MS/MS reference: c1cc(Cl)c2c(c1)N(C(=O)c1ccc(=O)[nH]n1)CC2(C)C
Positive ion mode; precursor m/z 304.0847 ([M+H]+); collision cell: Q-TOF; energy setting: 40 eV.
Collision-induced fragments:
• 123.0195 100
• 95.0246 75
• 182.0734 25
• 166.0422 19
• 140.0266 15
• 208.0532 6
• 67.0299 6
• 131.0733 3
Ion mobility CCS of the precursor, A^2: 170.0
